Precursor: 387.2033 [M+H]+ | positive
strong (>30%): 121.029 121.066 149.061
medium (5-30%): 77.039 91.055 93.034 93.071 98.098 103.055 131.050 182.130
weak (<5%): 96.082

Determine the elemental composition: C20H26N4O4. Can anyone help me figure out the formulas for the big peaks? 149.061 C9H9O2+; 131.050 C9H7O+; 121.066 C8H9O+; 121.029 C7H5O2+; 93.034 C6H5O+. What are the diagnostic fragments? 77.039 = phenyl. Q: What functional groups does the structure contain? amide, benzene ring, piperidine. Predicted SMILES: CCOc1ccccc1C(=O)NCC(=O)N1CCC(C)(c2nc(C)no2)CC1. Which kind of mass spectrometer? Bruker timsTOF Pro 2. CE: 60 eV. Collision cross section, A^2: 195.3.
